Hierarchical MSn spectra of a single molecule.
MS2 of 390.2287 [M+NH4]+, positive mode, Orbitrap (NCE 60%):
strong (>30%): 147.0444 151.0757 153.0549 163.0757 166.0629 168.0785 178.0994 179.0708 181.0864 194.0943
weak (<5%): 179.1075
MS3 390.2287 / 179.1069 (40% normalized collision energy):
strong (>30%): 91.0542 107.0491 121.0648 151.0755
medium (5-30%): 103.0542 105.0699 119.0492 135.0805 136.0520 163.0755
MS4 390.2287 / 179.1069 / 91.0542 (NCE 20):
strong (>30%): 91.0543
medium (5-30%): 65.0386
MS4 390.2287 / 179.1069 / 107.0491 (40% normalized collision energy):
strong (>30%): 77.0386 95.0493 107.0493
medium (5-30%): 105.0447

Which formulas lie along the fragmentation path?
C22H32NO5+, minus C11H17NO3 gives C11H15O2+, minus C4H8O2 gives C7H7+
C22H32NO5+, minus C11H17NO3 gives C11H15O2+, minus C4H8O gives C7H7O+
FORMULA	C22H28O5
SMILES	C=CCc1ccc(OC(C)Cc2cc(OC)c(OC)c(OC)c2)c(OC)c1
